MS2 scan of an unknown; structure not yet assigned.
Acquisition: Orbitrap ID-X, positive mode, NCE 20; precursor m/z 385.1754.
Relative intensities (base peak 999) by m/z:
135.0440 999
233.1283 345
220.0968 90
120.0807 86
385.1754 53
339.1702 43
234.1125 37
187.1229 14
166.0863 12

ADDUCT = [M+H]+
PRECURSOR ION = C21H25N2O5+
FORMULA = C21H24N2O5
SMILES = COc1ccc(C(=O)NCCCC(=O)NC(Cc2ccccc2)C(=O)O)cc1
